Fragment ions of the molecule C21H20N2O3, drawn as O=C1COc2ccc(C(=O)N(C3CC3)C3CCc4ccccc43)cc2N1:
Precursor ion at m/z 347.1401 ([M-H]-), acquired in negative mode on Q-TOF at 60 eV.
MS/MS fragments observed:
masses: [147.033,119.038,118.030,117.022,174.055,146.026,201.067,173.034,144.045,187.051,92.026]
heights: [999,635,153,150,59,53,45,38,34,29,24]
assignment: ["C8H5NO2-","C7H5NO-","C7H4NO-","C7H3NO-","C10H8NO2-","C8H4NO2-","C11H9N2O2-","C9H5N2O2-","C9H6NO-","C10H7N2O2-","C6H4O-"]
CCS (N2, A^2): 191.0
